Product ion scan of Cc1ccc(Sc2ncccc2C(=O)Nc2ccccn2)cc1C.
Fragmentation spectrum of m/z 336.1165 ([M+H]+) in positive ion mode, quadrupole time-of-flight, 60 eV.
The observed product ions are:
dominant (over 30%): m/z 198.040 [C12H8NS+] 199.046 [C12H9NS+]
intermediate (5 to 30%): m/z 78.035 [C5H4N+] 180.082 181.089 210.092 212.053 [C13H10NS+] 213.061 [C13H11NS+] 214.069 [C13H12NS+] 226.033 [C13H8NOS+] 227.041 [C13H9NOS+] 242.064 [C14H12NOS+]
